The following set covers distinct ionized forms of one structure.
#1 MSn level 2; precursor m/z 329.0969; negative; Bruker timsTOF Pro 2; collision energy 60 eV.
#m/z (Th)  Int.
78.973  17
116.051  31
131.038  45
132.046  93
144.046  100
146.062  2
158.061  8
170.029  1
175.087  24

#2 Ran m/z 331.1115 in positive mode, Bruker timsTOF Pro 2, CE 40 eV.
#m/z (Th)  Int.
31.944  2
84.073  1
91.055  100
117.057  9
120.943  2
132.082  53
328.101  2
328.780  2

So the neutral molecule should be 330.1042 from 329.0969 as [M-H]-; 330.1042 from 331.1115 as [M+H]+.
Formula: C17H18N2O3S
Fragments: from the [M-H]- precursor, 175.087 C10H11N2O-; 144.046 C9H6NO-; 132.046 C8H6NO-; 131.038 C8H5NO-; 116.051 C8H6N-
Smiles: O=C1Cc2ccccc2N1CCNS(=O)(=O)Cc1ccccc1
